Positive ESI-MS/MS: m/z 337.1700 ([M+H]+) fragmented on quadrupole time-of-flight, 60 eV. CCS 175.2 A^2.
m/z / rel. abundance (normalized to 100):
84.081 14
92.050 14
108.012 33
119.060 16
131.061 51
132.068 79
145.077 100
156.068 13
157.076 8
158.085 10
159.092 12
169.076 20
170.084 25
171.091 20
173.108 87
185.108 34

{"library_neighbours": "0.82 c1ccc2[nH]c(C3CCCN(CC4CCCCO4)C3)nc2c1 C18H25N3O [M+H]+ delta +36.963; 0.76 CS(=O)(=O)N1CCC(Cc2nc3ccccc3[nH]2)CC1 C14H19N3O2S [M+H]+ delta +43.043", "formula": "C16H24N4O2S", "fragments": "185.108 C12H13N2+, 173.108 C11H13N2+, 145.077 C9H9N2+, 132.068 C8H8N2+, 131.061 C8H7N2+", "diagnostic_ions": "84.081 = tetrahydropyridinium (piperidine type)", "smiles": "CS(=O)(=O)NCCCN1CCCC(c2nc3ccccc3[nH]2)C1", "name": "N-{3-[3-(1H-1,3-benzodiazol-2-yl)piperidin-1-yl]propyl}methanesulfonamide"}
